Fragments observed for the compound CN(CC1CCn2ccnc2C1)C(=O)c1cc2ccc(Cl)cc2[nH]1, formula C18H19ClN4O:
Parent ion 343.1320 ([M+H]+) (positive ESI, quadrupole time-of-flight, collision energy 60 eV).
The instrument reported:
#            MZ           intensity
======================================
1            135.0922     100.0
2            123.0004     25.0
3            150.0112     19.2
4            178.0062     16.5
5            121.0767     15.0
6            120.0687     14.6
7            119.0611     12.6
8            166.1348     8.7
9            107.0608     8.7
10           81.0455      6.2
11           133.0766     5.7
12           106.0531     2.6
